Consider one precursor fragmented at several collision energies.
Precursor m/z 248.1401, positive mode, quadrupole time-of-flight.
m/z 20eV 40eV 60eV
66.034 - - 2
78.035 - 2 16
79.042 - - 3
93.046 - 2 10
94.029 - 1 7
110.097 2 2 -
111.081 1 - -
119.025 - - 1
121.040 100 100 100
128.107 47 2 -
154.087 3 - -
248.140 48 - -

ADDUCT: [M+H]+
FRAGMENTS: 128.107 C7H14NO+, 121.040 C6H5N2O+, 93.046 C5H5N2+, 78.035 C5H4N+
FORMULA: C13H17N3O2
SMILES: N1(C(=O)Nc2cccnc2)CCC2OCCC2C1
NAME: rac-(3aR,7aS)-N-(pyridin-3-yl)-octahydrofuro[3,2-c]pyridine-5-carboxamide
